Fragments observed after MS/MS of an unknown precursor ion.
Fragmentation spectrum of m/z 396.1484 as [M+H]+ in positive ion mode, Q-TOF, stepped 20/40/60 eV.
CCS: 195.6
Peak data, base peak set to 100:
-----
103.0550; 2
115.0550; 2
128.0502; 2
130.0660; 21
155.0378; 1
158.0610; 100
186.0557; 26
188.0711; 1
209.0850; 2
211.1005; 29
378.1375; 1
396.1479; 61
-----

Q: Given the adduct [M+H]+, what is the neutral mass? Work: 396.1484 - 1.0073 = 395.1411 Da.
Mass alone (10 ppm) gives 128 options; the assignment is C22H22ClN3O2, error +2.7 ppm, RDBE 13.
Sub-formulas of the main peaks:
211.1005 C11H16ClN2+, loss of C11H7NO2
186.0557 C11H8NO2+, loss of C11H15ClN2
158.0610 C10H8NO+, loss of C12H15ClN2O
130.0660 C9H8N+, loss of C13H15ClN2O2
Best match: c1(NC(=O)Cc2cc3ccccc3[nH]c2=O)cc(Cl)ccc1N1CCCCC1 [C22H22ClN3O2]
